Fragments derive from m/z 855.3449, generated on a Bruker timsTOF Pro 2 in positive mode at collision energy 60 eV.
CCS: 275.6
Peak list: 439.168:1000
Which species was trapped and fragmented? [2M+Na]+
Which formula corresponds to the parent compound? C20H22F2N6O2
